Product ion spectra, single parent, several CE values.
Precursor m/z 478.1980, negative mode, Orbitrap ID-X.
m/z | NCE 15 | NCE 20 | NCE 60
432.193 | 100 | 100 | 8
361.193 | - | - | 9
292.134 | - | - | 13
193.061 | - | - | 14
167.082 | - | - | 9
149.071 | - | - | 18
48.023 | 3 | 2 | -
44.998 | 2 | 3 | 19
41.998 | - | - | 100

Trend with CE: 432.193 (C25H26N3O4-) dominant early, 41.998 (CNO-) dominant late.
1. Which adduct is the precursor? [M+HCOO]-
2. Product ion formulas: 432.193 C25H26N3O4-; 292.134 C19H18NO2-; 193.061 C9H9N2O3-; 149.071 C8H9N2O-; 41.998 CNO-
3. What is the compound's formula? C25H27N3O4
4. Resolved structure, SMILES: c1cc2c(cc1-c1ccc(CNC(=O)C3CCC4(CC3)NC(=O)NC4=O)cc1)CC(C)O2
